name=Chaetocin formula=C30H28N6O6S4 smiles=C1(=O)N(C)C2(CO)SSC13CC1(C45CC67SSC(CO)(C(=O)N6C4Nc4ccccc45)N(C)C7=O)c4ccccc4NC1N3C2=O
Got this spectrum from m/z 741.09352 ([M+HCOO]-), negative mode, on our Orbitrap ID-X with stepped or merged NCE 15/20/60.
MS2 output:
dominant: [252.07794, 265.08585, 254.09354]
intermediate: [282.08870, 284.05043, 266.09366, 243.09280, 154.05310, 116.05012, 631.14694, 230.08481, 218.05696]
